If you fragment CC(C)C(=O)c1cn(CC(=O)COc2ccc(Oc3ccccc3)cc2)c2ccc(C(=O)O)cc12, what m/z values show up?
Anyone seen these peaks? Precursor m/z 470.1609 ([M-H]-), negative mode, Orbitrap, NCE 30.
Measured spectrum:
mz=230.082; abundance=100; ann=C13H12NO3- / mz=185.061; abundance=31; ann=C12H9O2- / mz=284.092; abundance=6; ann=C16H14NO4- / mz=470.159; abundance=5; ann=C28H24NO6- / mz=412.154; abundance=5; ann=C26H22NO4- / mz=240.103; abundance=3; ann=C15H14NO2- / mz=256.097; abundance=3; ann=C15H14NO3- / mz=242.082; abundance=2; ann=C14H12NO3- / mz=271.084; abundance=2; ann=C15H13NO4-
